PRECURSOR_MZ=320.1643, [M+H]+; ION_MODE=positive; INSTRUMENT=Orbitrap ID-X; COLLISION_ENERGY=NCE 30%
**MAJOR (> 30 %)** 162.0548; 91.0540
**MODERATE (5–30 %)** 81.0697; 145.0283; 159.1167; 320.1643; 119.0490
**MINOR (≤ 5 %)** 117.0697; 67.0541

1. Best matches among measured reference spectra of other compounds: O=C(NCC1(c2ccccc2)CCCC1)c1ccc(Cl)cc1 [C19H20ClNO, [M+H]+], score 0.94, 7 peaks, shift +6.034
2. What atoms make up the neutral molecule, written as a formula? C21H21NO2
3. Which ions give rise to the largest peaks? 162.0548 C9H8NO2+, 159.1167 C12H15+, 145.0283 C9H5O2+, 119.0490 C8H7O+, 117.0697 C9H9+, 91.0540 C7H7+, 81.0697 C6H9+, 67.0541 C5H7+
4. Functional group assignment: amide, benzene ring, furan
5. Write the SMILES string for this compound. c1cccc2oc(C(=O)NCC3(c4ccccc4)CCCC3)cc12
